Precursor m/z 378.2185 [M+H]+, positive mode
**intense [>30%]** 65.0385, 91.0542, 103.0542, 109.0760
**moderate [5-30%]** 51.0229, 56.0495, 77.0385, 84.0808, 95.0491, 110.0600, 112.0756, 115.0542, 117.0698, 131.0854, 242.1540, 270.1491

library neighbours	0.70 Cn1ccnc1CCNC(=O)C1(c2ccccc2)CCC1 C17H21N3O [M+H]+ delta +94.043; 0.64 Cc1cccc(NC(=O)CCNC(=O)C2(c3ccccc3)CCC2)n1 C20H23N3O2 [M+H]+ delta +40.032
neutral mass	377.2103
candidate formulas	C21H32NO3P (-2.0 ppm), C23H27N3O2 (+2.4 ppm), C13H28FN9OS (-2.5 ppm); 23 CHNOPSFCl formulas within 5 ppm
formula	C23H27N3O2
diagnostic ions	84.0808 = tetrahydropyridinium (piperidine type); 77.0385 = phenyl
smiles	Cc1ccc(NC(=O)C2CCCN(C(=O)C3(c4ccccc4)CCC3)C2)nc1
instrument	Orbitrap ID-X, MSn scans merged into one pseudo-MS2
collision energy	merged NCE 20/30/40/60
